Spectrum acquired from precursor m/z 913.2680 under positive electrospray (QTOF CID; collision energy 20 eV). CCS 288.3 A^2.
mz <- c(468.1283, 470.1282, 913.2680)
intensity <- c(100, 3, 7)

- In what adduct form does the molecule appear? [2M+Na]+
- exact_mass_neutral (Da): 445.1382
- Predicted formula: C23H27NO4S2
- Precursor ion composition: C46H54N2NaO8S4+
- Interpreted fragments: 468.1283 C23H27NNaO4S2+
- Calc. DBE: 11
